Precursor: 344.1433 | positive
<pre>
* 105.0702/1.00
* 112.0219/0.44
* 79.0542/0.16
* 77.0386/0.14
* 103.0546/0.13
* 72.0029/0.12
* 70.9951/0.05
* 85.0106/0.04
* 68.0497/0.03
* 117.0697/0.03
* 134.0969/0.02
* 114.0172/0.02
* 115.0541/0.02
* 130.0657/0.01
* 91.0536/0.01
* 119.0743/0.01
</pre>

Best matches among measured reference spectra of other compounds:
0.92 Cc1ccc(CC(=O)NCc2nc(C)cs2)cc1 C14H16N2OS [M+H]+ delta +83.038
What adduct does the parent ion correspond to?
[M+H]+
Possible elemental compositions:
C18H21N3O2S (+1.7 ppm), C13H21F4N3OS (+5.5 ppm), C11H21F3N5O2P (-7.2 ppm); 59 CHNOPSFCl formulas within 10 ppm
Composition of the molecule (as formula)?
C18H21N3O2S
Assign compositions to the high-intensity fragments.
112.0219 C5H6NS+; 105.0702 C8H9+; 103.0546 C8H7+; 79.0542 C6H7+; 77.0386 C6H5+
Which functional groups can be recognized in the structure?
amide; lactam; benzene ring; thiazole
Give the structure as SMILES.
Cc1csc(CNC(=O)C2CC(=O)N(CCc3ccccc3)C2)n1
MS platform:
Bruker timsTOF Pro 2
Which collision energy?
60 eV
Collision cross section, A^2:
174.0
